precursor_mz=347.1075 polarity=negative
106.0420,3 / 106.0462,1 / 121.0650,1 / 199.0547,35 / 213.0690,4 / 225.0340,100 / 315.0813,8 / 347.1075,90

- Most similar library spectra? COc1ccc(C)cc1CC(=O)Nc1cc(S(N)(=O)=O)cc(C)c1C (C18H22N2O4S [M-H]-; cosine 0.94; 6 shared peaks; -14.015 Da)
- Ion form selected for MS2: [M-H]-
- Which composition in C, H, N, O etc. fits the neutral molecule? C17H20N2O4S
- Give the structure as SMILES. COc1ccccc1CC(=O)Nc1cc(S(N)(=O)=O)cc(C)c1C
- Instrument: Bruker timsTOF Pro 2
- Collision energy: 20 eV
- Collision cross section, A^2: 185.0
